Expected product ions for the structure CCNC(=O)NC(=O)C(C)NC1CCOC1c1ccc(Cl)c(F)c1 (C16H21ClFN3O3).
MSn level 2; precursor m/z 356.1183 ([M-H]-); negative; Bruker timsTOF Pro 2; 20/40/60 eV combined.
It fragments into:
tall (over 30%): 128.991; 285.081; 356.119. medium (5 to 30%): 87.056; 158.093; 159.000; 196.110; 268.055. short (up to 5%): 238.047.
